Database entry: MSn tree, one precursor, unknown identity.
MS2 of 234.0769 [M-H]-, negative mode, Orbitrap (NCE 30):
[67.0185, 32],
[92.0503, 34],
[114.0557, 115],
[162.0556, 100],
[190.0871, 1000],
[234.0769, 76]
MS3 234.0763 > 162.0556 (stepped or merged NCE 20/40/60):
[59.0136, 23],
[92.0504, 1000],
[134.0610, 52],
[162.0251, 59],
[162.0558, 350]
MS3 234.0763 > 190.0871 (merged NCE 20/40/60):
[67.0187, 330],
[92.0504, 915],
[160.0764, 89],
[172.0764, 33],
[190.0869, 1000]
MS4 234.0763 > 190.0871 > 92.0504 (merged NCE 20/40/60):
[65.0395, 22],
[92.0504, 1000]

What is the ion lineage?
C12H12NO4- -(C3H4O2)-> C9H8NO2-
C12H12NO4- -(CO2)-> C11H12NO2- -(C5H6O2)-> C6H6N-
Which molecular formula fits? C12H13NO4. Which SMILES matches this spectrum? O=C(O)c1cccc(NC(=O)C2CCCO2)c1.
